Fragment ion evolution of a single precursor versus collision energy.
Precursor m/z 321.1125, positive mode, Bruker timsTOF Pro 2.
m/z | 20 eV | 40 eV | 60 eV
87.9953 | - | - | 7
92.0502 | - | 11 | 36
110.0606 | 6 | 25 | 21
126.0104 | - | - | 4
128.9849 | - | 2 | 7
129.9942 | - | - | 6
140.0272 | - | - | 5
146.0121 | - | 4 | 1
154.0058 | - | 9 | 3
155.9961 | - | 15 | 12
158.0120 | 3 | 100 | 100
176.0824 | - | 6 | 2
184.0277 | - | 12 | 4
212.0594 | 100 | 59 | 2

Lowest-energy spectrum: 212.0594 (C9H11ClN3O+) on top. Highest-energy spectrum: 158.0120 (C5H5ClN3O+) on top.
ADDUCT: [M+H]+
FRAGMENTS: 212.0594 C9H11ClN3O+, 184.0277 C7H7ClN3O+, 158.0120 C5H5ClN3O+, 155.9961 C5H3ClN3O+, 110.0606 C6H8NO+, 92.0502 C6H6N+
FORMULA: C15H17ClN4O2
SMILES: c1(=O)[nH]ncc(N2CCC(Oc3cccc(C)n3)CC2)c1Cl
